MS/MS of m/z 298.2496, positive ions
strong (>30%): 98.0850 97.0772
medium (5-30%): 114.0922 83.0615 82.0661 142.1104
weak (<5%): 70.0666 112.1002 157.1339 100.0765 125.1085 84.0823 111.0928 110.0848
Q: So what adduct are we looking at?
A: [M+H]+
Q: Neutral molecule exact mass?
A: 297.2416
Q: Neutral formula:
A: C16H31N3O2
Q: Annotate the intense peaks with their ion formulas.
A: 114.0922 C6H12NO+, 98.0850 C5H10N2+, 97.0772 C5H9N2+
Q: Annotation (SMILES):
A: COCCN1CCN(CCC(=O)NC2CCCCC2)CC1
Q: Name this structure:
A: N-cyclohexyl-3-[4-(2-methoxyethyl)piperazin-1-yl]propanamide
Q: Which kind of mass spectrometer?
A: Bruker timsTOF Pro 2
Q: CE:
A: 60 eV
Q: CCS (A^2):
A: 183.2
